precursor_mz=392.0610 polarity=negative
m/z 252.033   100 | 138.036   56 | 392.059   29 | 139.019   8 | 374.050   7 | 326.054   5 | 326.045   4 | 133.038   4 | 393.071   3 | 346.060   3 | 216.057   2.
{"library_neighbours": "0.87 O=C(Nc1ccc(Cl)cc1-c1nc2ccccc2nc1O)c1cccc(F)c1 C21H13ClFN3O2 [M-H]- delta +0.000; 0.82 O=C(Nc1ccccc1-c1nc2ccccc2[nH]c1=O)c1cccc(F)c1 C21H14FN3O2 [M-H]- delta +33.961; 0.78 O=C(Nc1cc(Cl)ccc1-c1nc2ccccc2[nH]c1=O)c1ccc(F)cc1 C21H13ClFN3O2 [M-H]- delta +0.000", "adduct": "[M-H]-", "candidate_formulas": "C21H13ClFN3O2 (+0.6 ppm), C12H12N9O5P (-4.1 ppm), C19H15N5OS2 (-9.0 ppm), C9H18ClF5N3O4P (+10.0 ppm); 184 CHNOPSFCl formulas within 10 ppm", "formula": "C21H13ClFN3O2", "fragments": "374.050 C21H10ClFN3O-, 252.033 C14H7ClN3-, 138.036 C7H5FNO-", "neutral_losses": "H2O (water) to 374.050", "groups": "amide, benzene ring, aryl fluoride, aryl chloride", "smiles": "O=C(Nc1ccc(Cl)cc1-c1nc2ccccc2nc1O)c1ccccc1F", "instrument": "Bruker timsTOF Pro 2", "collision_energy": "40 eV", "ccs": "190.7"}
